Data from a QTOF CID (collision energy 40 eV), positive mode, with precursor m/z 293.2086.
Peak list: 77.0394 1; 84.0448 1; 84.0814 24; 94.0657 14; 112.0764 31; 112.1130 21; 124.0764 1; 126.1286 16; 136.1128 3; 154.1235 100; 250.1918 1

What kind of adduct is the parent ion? [M+H]+. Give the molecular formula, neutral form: C14H24N6O. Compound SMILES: CC(C)N1CCC(C(=O)N2CCCC2c2nnn[nH]2)CC1.
